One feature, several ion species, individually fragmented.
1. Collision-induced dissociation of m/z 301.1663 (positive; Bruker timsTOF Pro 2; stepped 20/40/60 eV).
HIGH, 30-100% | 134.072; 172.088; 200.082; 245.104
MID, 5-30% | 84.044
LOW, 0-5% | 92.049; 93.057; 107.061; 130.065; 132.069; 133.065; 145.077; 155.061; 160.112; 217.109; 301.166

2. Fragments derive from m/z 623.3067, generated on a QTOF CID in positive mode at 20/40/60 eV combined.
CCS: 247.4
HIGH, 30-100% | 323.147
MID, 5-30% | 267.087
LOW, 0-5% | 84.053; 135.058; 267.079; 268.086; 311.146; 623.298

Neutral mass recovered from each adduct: 300.1590 from 301.1663 as [M+H]+; 300.1587 from 623.3067 as [2M+Na]+.
Question: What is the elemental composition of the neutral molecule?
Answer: C16H20N4O2
Question: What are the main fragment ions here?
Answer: from the [2M+Na]+ precursor, 323.147 C16H20N4NaO2+; 267.087 C14H11N4O2+
Question: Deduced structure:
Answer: CC(C)(C)n1c(NC(=O)C2CCC(=O)N2)nc2ccccc21
